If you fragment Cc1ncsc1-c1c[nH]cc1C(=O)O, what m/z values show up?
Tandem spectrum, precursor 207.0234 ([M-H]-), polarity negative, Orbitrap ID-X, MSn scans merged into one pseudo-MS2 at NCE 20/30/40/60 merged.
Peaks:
SMALL (<5%): 207.0224 / 66.0347 / 162.0255. MEDIUM (5-30%): 148.0098 / 131.0613. LARGE (>30%): 163.0331 / 57.9755.
